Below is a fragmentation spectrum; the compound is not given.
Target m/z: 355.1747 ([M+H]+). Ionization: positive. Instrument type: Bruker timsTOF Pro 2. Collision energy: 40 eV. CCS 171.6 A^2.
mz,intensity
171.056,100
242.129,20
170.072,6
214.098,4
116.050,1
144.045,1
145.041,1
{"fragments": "242.129 C14H16N3O+; 214.098 C12H12N3O+; 171.056 C10H7N2O+; 170.072 C10H8N3+", "formula": "C17H21F3N4O", "rdbe": "8", "groups": "amide; tertiary amine; benzene ring; pyrazole; trifluoromethyl", "smiles": "c1(C(=O)N(CC)CCN(C)CC(F)(F)F)ccccc1-n1cccn1"}
